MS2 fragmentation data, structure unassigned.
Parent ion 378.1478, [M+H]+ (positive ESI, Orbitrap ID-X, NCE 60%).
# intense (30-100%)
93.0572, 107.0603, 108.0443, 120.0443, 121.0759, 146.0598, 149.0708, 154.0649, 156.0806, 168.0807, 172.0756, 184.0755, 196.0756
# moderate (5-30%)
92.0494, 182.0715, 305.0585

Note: [M+H]+ assumed; M = 378.1478 - 1.0073 = 377.1405 Da.
Taking C18H23N3O4S from the 52 candidates at 5 ppm (-1.1 ppm error, RDBE 9).
Interpretation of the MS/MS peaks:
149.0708 C8H9N2O+, loss of C10H15NO3S
121.0759 C7H9N2+, loss of C11H15NO4S
120.0443 C7H6NO+, loss of C11H18N2O3S
107.0603 C6H7N2+, loss of C12H17NO4S
93.0572 C6H7N+, loss of C12H17N2O4S
Which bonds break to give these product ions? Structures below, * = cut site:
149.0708 *CC(=O)NCc1ccncc1
107.0603 *NCc1ccncc1
93.0572 *Cc1ccncc1
Annotation: CCC(C)NS(=O)(=O)c1ccc(OCC(=O)NCc2ccncc2)cc1, C18H23N3O4S
